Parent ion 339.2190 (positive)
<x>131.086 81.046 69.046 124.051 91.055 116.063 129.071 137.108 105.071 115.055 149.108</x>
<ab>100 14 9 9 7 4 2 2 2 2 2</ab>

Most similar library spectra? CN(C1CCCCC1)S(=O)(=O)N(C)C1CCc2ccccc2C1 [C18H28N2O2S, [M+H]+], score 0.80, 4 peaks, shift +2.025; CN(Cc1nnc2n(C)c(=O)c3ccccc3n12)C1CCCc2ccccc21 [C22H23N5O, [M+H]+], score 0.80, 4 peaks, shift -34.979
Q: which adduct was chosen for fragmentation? [M+H]+
Candidate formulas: C16H34O5S (-2.9 ppm), C20H26N4O (+3.1 ppm), C20H34S2 (+4.5 ppm); 23 CHNOPSFCl formulas within 10 ppm
Determine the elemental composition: C20H26N4O
What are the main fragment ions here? 131.086 C10H11+; 124.051 C5H6N3O+; 91.055 C7H7+; 81.046 C4H5N2+; 69.046 C3H5N2+
Elucidated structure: N(C(=O)NCc1cnn(CC2CCC2)c1)C1CCc2c(C)cccc21
Which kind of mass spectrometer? Bruker timsTOF Pro 2
CE: 40 eV
CCS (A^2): 192.9
